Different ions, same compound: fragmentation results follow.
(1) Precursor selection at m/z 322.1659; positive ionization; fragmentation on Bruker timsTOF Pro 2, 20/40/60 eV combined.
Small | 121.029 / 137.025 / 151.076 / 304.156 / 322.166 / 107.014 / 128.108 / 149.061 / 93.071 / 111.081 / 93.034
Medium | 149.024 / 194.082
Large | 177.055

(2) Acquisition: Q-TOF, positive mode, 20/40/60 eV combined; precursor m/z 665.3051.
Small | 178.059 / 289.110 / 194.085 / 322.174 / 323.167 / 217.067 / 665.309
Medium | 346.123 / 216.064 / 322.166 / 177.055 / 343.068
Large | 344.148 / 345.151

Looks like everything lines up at 321.1586 from 322.1659 as [M+H]+; 321.1579 from 665.3051 as [2M+Na]+ neutral.
Neutral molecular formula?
C17H23NO5
What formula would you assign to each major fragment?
from the [2M+Na]+ precursor, 344.148 C17H23NNaO5+; 216.064 C10H11NNaO3+; 177.055 C10H9O3+
Structure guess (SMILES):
C1CCOc2ccc(C(=O)NC(C)(CC(=O)O)C(C)C)cc2O1
Putative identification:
3-[(3,4-dihydro-2H-1,5-benzodioxepin-7-yl)formamido]-3,4-dimethylpentanoic acid
